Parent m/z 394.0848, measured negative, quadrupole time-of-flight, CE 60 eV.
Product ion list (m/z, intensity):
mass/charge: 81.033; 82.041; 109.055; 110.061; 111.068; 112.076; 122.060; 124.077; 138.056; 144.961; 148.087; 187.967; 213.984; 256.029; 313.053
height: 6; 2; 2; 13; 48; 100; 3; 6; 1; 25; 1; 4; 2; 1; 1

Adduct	[M-H]-
Formula	C17H19Cl2N5O2
Smiles	CN(Cc1nnc[nH]1)C(=O)C1CCCN(C(=O)c2ccc(Cl)c(Cl)c2)C1
Name	1-(3,4-dichlorobenzoyl)-N-methyl-N-[(4H-1,2,4-triazol-3-yl)methyl]piperidine-3-carboxamide
